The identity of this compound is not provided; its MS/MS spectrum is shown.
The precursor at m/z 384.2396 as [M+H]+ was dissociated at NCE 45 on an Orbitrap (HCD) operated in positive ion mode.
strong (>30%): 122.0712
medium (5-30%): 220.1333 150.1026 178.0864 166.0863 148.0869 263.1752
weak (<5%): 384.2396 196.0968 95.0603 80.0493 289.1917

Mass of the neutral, [M+H]+ basis: 384.2396 - 1.0073 = 383.2323 Da
At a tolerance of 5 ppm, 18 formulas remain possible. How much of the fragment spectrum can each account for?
C21H29N5O2 +0.5 ppm, 98%
C18H30FN5O3 -2.5 ppm, 100%
C19H34N3O3P -3.8 ppm, 100%
C20H34ClN3O2 -4.3 ppm, 100%
Rather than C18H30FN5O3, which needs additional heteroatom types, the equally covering C21H29N5O2 is selected (+0.5 ppm, RDBE 10).
Reading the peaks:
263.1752 C15H23N2O2+, loss of C6H7N3
220.1333 C13H18NO2+, loss of C8H12N4
178.0864 C10H12NO2+, loss of C11H18N4
166.0863 C9H12NO2+, loss of C12H18N4
150.1026 C8H12N3+, loss of C13H18N2O2
148.0869 C8H10N3+, loss of C13H20N2O2
122.0712 C6H8N3+, loss of C15H22N2O2
These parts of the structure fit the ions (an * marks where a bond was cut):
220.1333 *CCCCN1C(=O)C2C3CCC(C3)C2C1=O
178.0864 *CN1C(=O)C2C3CCC(C3)C2C1=O
166.0863 *N1C(=O)C2C3CCC(C3)C2C1=O
150.1026 *CCN(CC*)c1ncccn1
Thus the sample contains Tandospirone (C21H29N5O2), drawn as C(CCCN1CCN(c2ncccn2)CC1)N1C(=O)C2C3CCC(C3)C2C1=O.
Chemotaxonomic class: Piperazines
